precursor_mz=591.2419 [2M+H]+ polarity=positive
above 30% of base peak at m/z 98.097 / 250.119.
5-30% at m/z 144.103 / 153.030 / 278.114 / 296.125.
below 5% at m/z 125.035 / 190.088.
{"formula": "C13H17N3O5", "precursor_ion": "C26H35N6O10+", "groups": "carboxylic acid, amide, pyrimidine", "smiles": "O=C(Cn1ccc(=O)[nH]c1=O)NC1(C(=O)O)CCCCC1", "instrument": "Bruker timsTOF Pro 2", "collision_energy": "40 eV", "ccs": "232.6"}
